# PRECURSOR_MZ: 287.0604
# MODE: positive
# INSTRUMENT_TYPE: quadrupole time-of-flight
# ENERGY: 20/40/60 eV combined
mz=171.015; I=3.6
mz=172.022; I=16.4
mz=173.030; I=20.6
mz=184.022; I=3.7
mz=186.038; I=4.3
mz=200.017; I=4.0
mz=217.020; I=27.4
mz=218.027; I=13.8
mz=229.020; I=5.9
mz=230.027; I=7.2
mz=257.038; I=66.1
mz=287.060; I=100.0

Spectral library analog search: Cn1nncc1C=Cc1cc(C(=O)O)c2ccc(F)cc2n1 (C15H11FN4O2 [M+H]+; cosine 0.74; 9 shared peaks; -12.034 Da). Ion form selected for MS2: [M+H]+. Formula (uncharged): C13H10N4O2S. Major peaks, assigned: 172.022 C10H6NS+, 171.015 C10H5NS+. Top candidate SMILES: Cn1nncc1C=Cc1nc2ccc(C(=O)O)cc2s1.
